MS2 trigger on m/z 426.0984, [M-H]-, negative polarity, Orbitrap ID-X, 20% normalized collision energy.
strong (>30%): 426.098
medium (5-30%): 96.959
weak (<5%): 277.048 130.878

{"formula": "C18H25N3O3S3", "groups": "amide, sulfonamide, pyrrolidine, thiophene, thiazole", "smiles": "CCC(C)(C)NS(=O)(=O)c1cc(-c2nc(C)c(C(=O)N3CCCC3)s2)cs1", "name": "4-[4-METHYL-5-(PYRROLIDINE-1-CARBONYL)-1,3-THIAZOL-2-YL]-N-(2-METHYLBUTAN-2-YL)THIOPHENE-2-SULFONAMIDE"}
